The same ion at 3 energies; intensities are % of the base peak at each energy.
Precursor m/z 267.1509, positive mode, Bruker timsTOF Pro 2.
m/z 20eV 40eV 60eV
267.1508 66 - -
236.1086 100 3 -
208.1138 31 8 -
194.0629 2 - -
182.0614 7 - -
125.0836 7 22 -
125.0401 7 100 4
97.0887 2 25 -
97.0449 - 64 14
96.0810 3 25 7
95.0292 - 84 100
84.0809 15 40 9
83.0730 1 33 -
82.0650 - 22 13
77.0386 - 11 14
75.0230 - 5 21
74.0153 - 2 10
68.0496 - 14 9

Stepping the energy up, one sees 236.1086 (C13H15FNO2+) lose its lead to 95.0292 (C6H4F+).
adduct: [M+H]+
fragments: 236.1086 C13H15FNO2+; 208.1138 C12H15FNO+; 125.0836 C7H11NO+; 125.0401 C7H6FO+; 97.0887 C6H11N+; 97.0449 C6H6F+; 96.0810 C6H10N+; 95.0292 C6H4F+
formula: C14H19FN2O2
name: 2-(3-fluorophenoxy)-1-[3-(methylamino)piperidin-1-yl]ethan-1-one
smiles: CNC1CCCN(C(=O)COc2cccc(F)c2)C1
